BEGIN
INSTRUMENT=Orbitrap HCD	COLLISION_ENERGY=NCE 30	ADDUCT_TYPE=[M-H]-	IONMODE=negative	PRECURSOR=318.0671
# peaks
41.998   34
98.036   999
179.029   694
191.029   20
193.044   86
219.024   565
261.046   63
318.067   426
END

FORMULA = C13H13N5O3S
SMILES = Cc1noc(NC(=O)Cn2cnc3sc(C)c(C)c3c2=O)n1
